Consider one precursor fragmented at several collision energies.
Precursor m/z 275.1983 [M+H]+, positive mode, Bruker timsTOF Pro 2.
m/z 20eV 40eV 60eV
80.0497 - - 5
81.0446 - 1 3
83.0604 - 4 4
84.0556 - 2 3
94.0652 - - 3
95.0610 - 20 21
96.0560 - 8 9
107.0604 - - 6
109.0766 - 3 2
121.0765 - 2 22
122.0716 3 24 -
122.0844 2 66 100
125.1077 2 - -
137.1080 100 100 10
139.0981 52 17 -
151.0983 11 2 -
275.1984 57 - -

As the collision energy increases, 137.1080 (C8H13N2+) gives way to 122.0844 (C7H10N2+) as the dominant ion.
{"fragments": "151.0983 C7H11N4+, 139.0981 C6H11N4+, 137.1080 C8H13N2+, 122.0844 C7H10N2+, 122.0716 C6H8N3+, 121.0765 C7H9N2+, 95.0610 C5H7N2+", "formula": "C14H22N6", "smiles": "CC(C)(C)c1n[nH]cc1CNC1CCc2ncnn2C1"}
